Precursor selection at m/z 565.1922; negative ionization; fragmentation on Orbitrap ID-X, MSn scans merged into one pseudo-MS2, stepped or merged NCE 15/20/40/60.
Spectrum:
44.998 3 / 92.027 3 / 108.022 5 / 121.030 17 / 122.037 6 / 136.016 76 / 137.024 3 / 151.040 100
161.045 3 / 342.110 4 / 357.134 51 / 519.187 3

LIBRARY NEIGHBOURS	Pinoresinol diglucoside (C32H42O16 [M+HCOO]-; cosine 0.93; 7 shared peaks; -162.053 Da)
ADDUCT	[M+HCOO]-
FORMULA	C26H32O11
FRAGMENTS	357.134 C20H21O6-; 151.040 C8H7O3-; 136.016 C7H4O3-
NP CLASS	Shikimates and Phenylpropanoids > Lignans > Furofuranoid lignans
SMILES	COc1cc(C2OCC3C(c4ccc(OC5OC(CO)C(O)C(O)C5O)c(OC)c4)OCC23)ccc1O
NAME	Epipinoresinol-4'-O-|A-D-glucoside
REPORTED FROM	Cistanche tubulosa, Cistanche phelypaea, Balanophora japonica and 13 more
